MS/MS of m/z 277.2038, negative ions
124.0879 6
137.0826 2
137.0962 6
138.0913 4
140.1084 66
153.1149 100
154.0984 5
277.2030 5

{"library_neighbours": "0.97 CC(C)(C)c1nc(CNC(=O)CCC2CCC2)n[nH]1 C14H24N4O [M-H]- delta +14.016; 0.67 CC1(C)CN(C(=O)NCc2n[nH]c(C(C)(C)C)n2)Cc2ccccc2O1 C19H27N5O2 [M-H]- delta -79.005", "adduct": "[M-H]-", "candidate_formulas": "C15H26N4O (+1.5 ppm), C13H31N2O2P (-4.5 ppm), C8H23FN10 (+7.0 ppm); 6 CHNOPSFCl formulas within 10 ppm", "formula": "C15H26N4O", "smiles": "CC(C)(C)c1nc(CNC(=O)CC(C)(C)C2CC2)n[nH]1", "name": "N-[(5-tert-butyl-1H-1,2,4-triazol-3-yl)methyl]-3-cyclopropyl-3-methylbutanamide", "instrument": "Bruker timsTOF Pro 2", "collision_energy": "40 eV", "ccs": "178.2"}
